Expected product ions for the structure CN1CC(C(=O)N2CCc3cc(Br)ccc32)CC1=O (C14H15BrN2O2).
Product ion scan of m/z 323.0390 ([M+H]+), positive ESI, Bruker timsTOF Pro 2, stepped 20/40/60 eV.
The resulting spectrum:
big peaks [above 30% of base peak]: 98.060, 119.073, 197.992, 279.997, 323.039
mid-size peaks [5-30%]: 70.066, 117.057, 118.066, 126.055, 145.053, 172.077, 173.084, 252.001
Collision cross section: 171.1
